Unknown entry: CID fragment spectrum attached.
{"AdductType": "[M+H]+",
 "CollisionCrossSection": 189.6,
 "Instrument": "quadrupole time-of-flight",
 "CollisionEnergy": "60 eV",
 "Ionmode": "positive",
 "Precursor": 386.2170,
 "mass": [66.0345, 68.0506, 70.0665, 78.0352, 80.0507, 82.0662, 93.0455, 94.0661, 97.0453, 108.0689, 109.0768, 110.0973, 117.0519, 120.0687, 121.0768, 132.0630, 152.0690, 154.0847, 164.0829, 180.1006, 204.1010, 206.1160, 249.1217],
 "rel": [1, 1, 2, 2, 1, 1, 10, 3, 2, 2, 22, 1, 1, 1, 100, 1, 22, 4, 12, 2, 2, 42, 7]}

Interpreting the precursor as [M+H]+ gives M = 386.2170 - 1.0073, i.e. 385.2097 Da.
Taking C18H26F3N5O from the 50 candidates at 10 ppm (+2.0 ppm error, RDBE 7).
Annotated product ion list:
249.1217 C11H16F3N2O+, loss of C7H11N3
206.1160 C10H15F3N+, loss of C8H12N4O
164.0829 C8H10N3O+, loss of C10H17F3N2
154.0847 C6H11F3N+, loss of C12H16N4O
152.0690 C6H9F3N+, loss of C12H18N4O
Q: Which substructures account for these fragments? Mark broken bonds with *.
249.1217 *C(=O)NC1CC(N2CCC(C(F)(F)F)CC2)C1
206.1160 *C1CC(N2CCC(C(F)(F)F)CC2)C1
164.0829 *C(=O)NCCc1cncc(C)n1
154.0847 *N1CCC(C(F)(F)F)CC1
Spectrum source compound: FC(F)(F)C1CCN(C2CC(NC(=O)NCCc3cncc(C)n3)C2)CC1, C18H26F3N5O.
